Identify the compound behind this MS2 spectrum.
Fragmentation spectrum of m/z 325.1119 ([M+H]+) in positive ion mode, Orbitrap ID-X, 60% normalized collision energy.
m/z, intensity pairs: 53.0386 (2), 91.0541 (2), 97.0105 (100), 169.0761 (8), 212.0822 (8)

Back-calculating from [M+H]+, 325.1119 - 1.0073 yields a neutral mass of 324.1046 Da.
30 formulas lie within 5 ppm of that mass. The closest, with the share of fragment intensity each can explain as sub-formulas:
C17H16N4OS +0.4 ppm, 100%
C9H18ClFN8S -0.5 ppm, 100%
C9H20N6O3S2 +2.4 ppm, 100%
C14H17FN4O2S -3.1 ppm, 100%
C15H21N2O2PS -4.7 ppm, 100%
No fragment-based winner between C17H16N4OS and C9H20N6O3S2; C17H16N4OS is assigned (+0.4 ppm, RDBE 12).
Reading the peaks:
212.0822 C12H10N3O+, loss of C5H7NS
169.0761 C11H9N2+, loss of C6H8N2OS
97.0105 C5H5S+, loss of C12H12N4O
Pieces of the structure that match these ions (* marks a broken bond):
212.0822 *C(=O)NCc1cccnc1-c1cccnc1
169.0761 *Cc1cccnc1-c1cccnc1
97.0105 *Cc1cccs1
Pretty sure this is O=C(NCc1cccs1)NCc1cccnc1-c1cccnc1 - formula checks out as C17H16N4OS.
